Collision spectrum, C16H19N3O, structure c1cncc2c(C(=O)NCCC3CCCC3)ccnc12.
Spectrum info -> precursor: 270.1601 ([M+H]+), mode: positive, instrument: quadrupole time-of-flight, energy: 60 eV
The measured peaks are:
ABUNDANT	131.0609 [C8H7N2+] / 130.0532 [C8H6N2+] / 103.0421 / 129.0455 [C8H5N2+] / 104.0496
LESS ABUNDANT	144.0687 / 174.0675 [C9H8N3O+] / 78.0344 [C5H4N+] / 156.0569 [C9H6N3+] / 159.0559 [C9H7N2O+] / 102.0341 / 157.0769 / 157.0399 [C9H5N2O+] / 147.0559 / 143.0610 / 77.0390 / 172.0876 [C10H10N3+]
LOW ABUNDANCE	76.0313 / 119.0607 / 200.0827 [C11H10N3O+]
